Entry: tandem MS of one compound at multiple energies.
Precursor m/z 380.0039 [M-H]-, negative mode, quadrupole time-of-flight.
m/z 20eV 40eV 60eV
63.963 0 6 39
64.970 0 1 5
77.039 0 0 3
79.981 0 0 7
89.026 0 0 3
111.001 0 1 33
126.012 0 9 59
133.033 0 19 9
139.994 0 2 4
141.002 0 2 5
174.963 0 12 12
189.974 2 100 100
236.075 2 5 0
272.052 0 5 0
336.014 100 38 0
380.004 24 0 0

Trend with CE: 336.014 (C12H15ClNO4S2-) dominant early, 189.974 (C6H5ClNO2S-) dominant late.
formula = C13H16ClNO6S2
smiles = C1CC(CNS(=O)(=O)c2ccc(C(=O)O)cc2Cl)CS(=O)(=O)C1
